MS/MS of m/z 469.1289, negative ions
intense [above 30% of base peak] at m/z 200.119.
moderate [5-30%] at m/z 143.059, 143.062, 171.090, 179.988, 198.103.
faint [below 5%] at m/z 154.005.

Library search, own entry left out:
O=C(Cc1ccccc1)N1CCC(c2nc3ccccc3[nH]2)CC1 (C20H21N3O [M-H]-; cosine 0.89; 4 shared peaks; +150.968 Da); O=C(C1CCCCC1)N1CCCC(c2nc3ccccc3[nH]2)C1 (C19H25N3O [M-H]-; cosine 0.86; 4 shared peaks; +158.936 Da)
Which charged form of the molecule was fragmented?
[M+HCOO]-
Monoisotopic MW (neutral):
424.1302
Formula:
C22H21ClN4O3
Loss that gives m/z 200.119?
C11H8ClNO5
Groups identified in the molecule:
amide, lactam, benzene ring, piperidine, imidazole, aryl chloride
What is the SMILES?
N1(CC(=O)N2CCC(c3nc4ccccc4[nH]3)CC2)C(=O)COc2ccc(Cl)cc21
Instrument:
Bruker timsTOF Pro 2
CE:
60 eV
Collision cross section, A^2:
209.1
